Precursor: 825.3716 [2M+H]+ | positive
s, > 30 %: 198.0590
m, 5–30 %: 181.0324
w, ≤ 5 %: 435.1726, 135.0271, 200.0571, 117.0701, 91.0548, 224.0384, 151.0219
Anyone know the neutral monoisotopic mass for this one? 412.1821
Anyone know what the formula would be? C23H28N2O3S
DBE: 11
Proposed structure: O=C(NCC1CS(=O)(=O)c2ccccc21)NC1CCCC(c2ccccc2)CC1
MS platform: Bruker timsTOF Pro 2
CE: 60 eV
CCS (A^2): 284.9
